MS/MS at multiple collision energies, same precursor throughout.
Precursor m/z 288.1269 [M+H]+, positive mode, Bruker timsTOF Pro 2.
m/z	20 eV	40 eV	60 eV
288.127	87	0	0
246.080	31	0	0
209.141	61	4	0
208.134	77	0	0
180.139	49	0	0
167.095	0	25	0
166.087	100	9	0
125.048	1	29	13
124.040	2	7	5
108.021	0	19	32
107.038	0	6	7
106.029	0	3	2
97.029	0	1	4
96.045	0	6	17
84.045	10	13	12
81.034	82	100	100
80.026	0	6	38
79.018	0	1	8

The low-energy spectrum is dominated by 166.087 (C9H12NO2+), the high-energy spectrum by 81.034 (C5H5O+).
Which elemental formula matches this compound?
C13H21NO4S
Top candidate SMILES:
CC(C)N(C(=O)c1ccc(CS(C)(=O)=O)o1)C(C)C
